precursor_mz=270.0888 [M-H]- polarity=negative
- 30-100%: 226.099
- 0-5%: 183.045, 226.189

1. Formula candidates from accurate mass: C6H15ClFN7O2 (+0.4 ppm), C14H13N3O3 (+1.4 ppm), C9H13F4N3O2 (+6.2 ppm), C9H19FNO5P (-8.9 ppm); 25 CHNOPSFCl formulas within 10 ppm
2. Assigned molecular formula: C14H13N3O3
3. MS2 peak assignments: 226.099 C13H12N3O-
4. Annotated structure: CC(C)n1ncc2c(C(=O)O)cc(-c3ccco3)nc21
5. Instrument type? Bruker timsTOF Pro 2
6. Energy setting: 20 eV
7. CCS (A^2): 168.4
